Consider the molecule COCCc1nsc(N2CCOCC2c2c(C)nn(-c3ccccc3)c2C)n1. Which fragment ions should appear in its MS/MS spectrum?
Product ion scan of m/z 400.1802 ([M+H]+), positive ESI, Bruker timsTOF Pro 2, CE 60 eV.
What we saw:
* Masse 74.007, Int. 22
* Masse 77.039, Int. 34 C6H5+
* Masse 86.006, Int. 20
* Masse 101.017, Int. 59 C3H5N2S+
* Masse 103.033, Int. 38 C3H7N2S+
* Masse 118.065, Int. 75
* Masse 130.065, Int. 23
* Masse 131.073, Int. 13
* Masse 140.028, Int. 20 C5H6N3S+
* Masse 144.081, Int. 37
* Masse 154.044, Int. 100 C6H8N3S+
* Masse 171.092, Int. 18 C11H11N2+
* Masse 173.107, Int. 25 C11H13N2+
* Masse 185.108, Int. 78 C12H13N2+
* Masse 196.055, Int. 22 C8H10N3OS+
* Masse 215.118, Int. 53 C13H15N2O+
CCS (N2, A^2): 197.4
